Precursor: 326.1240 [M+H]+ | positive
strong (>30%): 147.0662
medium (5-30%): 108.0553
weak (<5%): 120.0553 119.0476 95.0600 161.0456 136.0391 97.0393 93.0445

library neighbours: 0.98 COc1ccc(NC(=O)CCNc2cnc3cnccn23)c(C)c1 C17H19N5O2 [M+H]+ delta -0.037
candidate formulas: C16H15N5O3 (-2.4 ppm), C15H23Cl2F2N (-2.6 ppm), C16H18ClF2N3 (+3.1 ppm), C8H17ClFN9O2 (-3.2 ppm), C9H20N5O6P (+4.9 ppm); 23 CHNOPSFCl formulas within 5 ppm
formula: C16H15N5O3
smiles: O=C(CCNc1cnc2cnccn12)Nc1ccc2c(c1)OCO2
name: N-(2H-1,3-BENZODIOXOL-5-YL)-3-({IMIDAZO[1,2-A]PYRAZIN-3-YL}AMINO)PROPANAMIDE
instrument: Orbitrap ID-X
collision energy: NCE 60%
